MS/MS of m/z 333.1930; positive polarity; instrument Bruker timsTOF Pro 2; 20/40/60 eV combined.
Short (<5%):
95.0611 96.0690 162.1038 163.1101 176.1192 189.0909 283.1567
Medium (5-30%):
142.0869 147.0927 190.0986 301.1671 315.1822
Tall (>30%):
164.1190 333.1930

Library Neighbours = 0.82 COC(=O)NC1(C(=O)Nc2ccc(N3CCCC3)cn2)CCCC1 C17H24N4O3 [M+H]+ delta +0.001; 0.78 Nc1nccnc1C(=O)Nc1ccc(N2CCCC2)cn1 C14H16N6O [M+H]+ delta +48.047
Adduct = [M+H]+
Formula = C17H24N4O3
Fragments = 301.1671 C16H21N4O2+; 164.1190 C9H14N3+; 142.0869 C7H12NO2+
Rdbe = 8
Groups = amide; methoxy; carbamate; pyridine; piperidine; pyrrolidine
Smiles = COC(=O)N1CCCC(C(=O)Nc2ccc(N3CCCC3)cn2)C1
